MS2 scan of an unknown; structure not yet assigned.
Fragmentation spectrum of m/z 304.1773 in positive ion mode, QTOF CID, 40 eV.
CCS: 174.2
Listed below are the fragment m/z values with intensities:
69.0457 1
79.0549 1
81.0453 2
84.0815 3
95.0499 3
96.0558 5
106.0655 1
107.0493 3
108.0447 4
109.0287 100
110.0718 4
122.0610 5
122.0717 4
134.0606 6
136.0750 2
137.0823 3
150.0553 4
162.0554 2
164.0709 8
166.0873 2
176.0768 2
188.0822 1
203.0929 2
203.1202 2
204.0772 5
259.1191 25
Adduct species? [M+H]+. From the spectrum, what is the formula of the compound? C15H21N5O2. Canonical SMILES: c1occ(C)c1C(=O)N1Cc2nnc(C)n2CC1CN(C)C.
